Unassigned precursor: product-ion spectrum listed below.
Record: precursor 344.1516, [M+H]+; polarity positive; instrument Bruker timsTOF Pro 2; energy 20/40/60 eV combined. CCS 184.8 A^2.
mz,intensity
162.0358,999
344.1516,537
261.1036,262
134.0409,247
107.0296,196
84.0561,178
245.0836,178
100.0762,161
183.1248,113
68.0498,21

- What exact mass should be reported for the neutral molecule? 343.1445
- Assign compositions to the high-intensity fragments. 261.1036 C14H14FN2O2+, 162.0358 C9H5FNO+, 134.0409 C8H5FN+
- Which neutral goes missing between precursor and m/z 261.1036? C3H5N3
- Top-ranked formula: C17H18FN5O2
- Calc. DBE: 11
- Notes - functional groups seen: amide, methoxy, benzene ring, indole, pyrrolidine, aryl fluoride
- Top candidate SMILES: COC1CC(c2nncn2C)N(C(=O)c2cc3c(F)cccc3[nH]2)C1
